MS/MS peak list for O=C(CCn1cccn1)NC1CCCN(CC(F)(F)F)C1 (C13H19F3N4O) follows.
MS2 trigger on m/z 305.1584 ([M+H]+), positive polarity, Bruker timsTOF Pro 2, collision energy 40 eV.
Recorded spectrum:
strong (>30%): 166.0844
medium (5-30%): 84.0815 138.0530 138.0920
weak (<5%): 110.0218 112.0374 123.0558 237.1217
CCS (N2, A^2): 166.6
